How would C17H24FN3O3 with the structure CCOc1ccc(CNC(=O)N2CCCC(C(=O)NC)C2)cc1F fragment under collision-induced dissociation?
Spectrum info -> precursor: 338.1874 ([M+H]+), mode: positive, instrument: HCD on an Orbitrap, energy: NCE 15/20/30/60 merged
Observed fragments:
77.0383[3] <C6H5+> | 84.0804[9] <C5H10N+> | 105.0331[5] <C7H5O+>
125.0394[95] <C7H6FO+> | 145.0758[4] <C9H9N2+> | 153.0708[100] <C9H10FO+>
169.0972[4] <C8H13N2O2+> | 338.1879[9] <C17H25FN3O3+>
